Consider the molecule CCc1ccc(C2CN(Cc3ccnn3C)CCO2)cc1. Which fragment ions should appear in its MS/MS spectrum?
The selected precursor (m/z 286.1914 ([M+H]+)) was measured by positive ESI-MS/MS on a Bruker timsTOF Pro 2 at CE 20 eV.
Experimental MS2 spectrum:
	95.061 (999) C5H7N2+
	286.192 (309) C17H24N3O+
	213.139 (250)
	225.139 (91) C15H17N2+
	204.139 (41) C13H18NO+
	190.123 (29) C12H16NO+
	191.130 (23) C12H17NO+
CCS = 176.0
